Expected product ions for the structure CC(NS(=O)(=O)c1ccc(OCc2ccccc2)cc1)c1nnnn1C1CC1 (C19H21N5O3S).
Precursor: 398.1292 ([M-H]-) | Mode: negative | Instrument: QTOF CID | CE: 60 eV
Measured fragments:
77.9676 6%; 81.0466 100%; 92.0275 54%; 93.0352 30% = C6H5O-; 106.0414 8% = C5H4N3-;
108.0219 51%; 118.0288 14%; 118.0320 2%; 145.0440 3%; 155.9889 30%
